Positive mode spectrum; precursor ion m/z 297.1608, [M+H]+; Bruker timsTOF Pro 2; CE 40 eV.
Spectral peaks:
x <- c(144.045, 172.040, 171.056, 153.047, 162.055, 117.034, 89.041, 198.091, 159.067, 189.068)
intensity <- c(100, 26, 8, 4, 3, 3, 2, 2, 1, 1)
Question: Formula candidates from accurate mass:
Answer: C8H21FN8OS (-2.6 ppm), C18H20N2O2 (+3.5 ppm), C13H26FO4P (-5.9 ppm); 23 CHNOPSFCl formulas within 10 ppm
Question: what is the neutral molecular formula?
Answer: C18H20N2O2
Question: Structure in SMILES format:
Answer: O=C(c1cc2ccccc2c(=O)[nH]1)N(CC1CC1)CC1CC1
Question: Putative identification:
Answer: N,N-bis(cyclopropylmethyl)-1-oxo-1,2-dihydroisoquinoline-3-carboxamide
